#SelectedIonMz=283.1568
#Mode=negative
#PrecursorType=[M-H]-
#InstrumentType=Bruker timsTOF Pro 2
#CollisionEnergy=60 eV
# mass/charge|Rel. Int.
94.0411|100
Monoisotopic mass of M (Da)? 284.1637. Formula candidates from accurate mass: C8H22ClFN8 (+0.3 ppm), C16H20N4O (+1.3 ppm), C12H25FO6 (+2.0 ppm), C14H25N2O2P (-4.5 ppm), C11H26FN2O3P (-8.6 ppm); 17 CHNOPSFCl formulas within 10 ppm. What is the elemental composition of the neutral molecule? C16H20N4O. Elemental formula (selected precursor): C16H19N4O-. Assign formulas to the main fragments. 94.0411 C4H4N3-. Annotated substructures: urea; benzene ring. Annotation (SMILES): CC(C)CC(NC(=O)Nc1cccnn1)c1ccccc1.
